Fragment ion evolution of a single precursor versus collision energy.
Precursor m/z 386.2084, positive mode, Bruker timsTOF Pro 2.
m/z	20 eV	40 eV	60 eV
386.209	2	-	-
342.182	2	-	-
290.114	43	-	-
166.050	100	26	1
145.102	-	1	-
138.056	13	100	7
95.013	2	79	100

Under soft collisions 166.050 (C8H8NO3+) leads; under hard collisions 95.013 (C5H3O2+) leads.
1. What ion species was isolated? [M+H]+
2. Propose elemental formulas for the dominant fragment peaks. 290.114 C14H16N3O4+, 166.050 C8H8NO3+, 138.056 C7H8NO2+, 95.013 C5H3O2+
3. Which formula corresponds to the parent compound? C21H27N3O4
4. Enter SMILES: O(c1cc(CNC(=O)CN(C)C(=O)c2ccco2)ccn1)C1CCC(C)CC1
